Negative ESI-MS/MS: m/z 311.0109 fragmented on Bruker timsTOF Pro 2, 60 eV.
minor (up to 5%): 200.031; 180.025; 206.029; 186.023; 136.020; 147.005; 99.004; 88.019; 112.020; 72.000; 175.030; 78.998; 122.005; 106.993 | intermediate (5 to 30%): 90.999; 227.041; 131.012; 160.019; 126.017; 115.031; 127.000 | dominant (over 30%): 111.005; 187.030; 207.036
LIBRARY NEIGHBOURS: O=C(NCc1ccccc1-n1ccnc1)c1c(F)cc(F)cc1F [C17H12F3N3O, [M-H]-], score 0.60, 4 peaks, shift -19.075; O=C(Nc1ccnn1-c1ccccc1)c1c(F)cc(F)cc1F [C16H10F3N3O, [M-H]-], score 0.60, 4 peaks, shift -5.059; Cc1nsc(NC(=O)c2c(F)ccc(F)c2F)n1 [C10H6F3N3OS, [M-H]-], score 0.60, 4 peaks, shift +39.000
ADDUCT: [M-H]-
FORMULA: C13H7F3N2O2S
FRAGMENTS: 131.012 C6H2F3-, 111.005 C6HF2-, 90.999 C6F-
SMILES: N#Cc1cccc(NS(=O)(=O)c2c(F)cc(F)cc2F)c1
NAME: N-(3-cyanophenyl)-2,4,6-trifluorobenzene-1-sulfonamide
